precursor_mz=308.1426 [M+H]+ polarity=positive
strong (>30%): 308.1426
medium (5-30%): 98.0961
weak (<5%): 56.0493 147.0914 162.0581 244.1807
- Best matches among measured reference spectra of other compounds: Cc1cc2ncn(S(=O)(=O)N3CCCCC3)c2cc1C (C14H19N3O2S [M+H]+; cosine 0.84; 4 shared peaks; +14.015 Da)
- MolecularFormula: C15H21N3O2S
- Product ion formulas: 162.0581 C6H12NO2S+, 98.0961 C6H12N+, 56.0493 C3H6N+
- Which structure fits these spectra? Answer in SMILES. n1cn(S(=O)(=O)N2CCC(C)CC2)c2cc(C)c(C)cc12
- Which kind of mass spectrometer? Orbitrap ID-X
- Collision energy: 20% (normalized)
